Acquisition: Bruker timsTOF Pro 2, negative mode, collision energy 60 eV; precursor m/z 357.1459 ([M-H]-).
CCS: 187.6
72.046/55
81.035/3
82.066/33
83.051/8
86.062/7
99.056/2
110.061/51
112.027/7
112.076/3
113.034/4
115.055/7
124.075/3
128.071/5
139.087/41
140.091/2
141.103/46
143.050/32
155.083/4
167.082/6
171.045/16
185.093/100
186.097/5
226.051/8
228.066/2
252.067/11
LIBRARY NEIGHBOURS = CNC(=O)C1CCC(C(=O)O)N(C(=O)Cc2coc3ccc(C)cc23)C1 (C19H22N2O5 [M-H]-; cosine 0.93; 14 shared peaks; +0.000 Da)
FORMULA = C19H22N2O5
SMILES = CNC(=O)C1CCC(C(=O)O)N(C(=O)Cc2coc3cc(C)ccc23)C1
